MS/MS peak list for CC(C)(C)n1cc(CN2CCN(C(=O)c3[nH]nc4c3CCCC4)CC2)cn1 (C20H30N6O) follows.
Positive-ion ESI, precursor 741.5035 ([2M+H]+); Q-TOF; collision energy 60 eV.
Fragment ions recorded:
strong (>30%): 137.108 81.045
medium (5-30%): 233.140
weak (<5%): 371.255
